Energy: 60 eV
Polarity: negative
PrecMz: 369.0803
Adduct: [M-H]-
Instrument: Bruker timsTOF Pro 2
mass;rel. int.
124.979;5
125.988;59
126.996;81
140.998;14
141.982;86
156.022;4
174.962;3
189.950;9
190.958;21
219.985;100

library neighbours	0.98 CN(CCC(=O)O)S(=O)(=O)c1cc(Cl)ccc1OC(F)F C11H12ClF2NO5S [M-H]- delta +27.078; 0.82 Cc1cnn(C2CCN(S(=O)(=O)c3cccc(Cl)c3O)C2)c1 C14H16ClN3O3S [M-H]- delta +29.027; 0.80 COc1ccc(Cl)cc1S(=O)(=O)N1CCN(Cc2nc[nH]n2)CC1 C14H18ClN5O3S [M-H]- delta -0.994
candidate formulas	C15H19ClN4O3S (+2.5 ppm), C15H13F3N4O4 (-3.5 ppm), C14H21Cl2FN2O4 (+3.6 ppm), C18H15ClF4N2 (+4.3 ppm), C19H10F4N4 (+9.2 ppm); 155 CHNOPSFCl formulas within 10 ppm
formula	C15H19ClN4O3S
fragments	219.985 C7H7ClNO3S-; 190.958 C6H4ClO3S-; 174.962 C6H4ClO2S-; 126.996 C6H4ClO-; 124.979 C6H2ClO-
smiles	CN(Cc1nnc[nH]1)S(=O)(=O)c1cc(Cl)ccc1OCCC1CC1
name	5-chloro-2-(2-cyclopropylethoxy)-N-methyl-N-[(4H-1,2,4-triazol-3-yl)methyl]benzene-1-sulfonamide
